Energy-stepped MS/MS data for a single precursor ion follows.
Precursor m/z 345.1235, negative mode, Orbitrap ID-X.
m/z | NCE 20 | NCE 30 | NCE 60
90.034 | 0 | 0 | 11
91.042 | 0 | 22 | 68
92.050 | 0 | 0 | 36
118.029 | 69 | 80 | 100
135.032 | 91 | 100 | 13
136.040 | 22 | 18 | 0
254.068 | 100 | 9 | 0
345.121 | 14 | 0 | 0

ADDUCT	[M-H]-
FRAGMENTS	254.068 C14H10N2O3-; 136.040 C7H6NO2-; 135.032 C7H5NO2-; 90.034 C6H4N-
FORMULA	C21H18N2O3
SMILES	O=C(O)c1ccccc1NN=Cc1ccccc1OCc1ccccc1
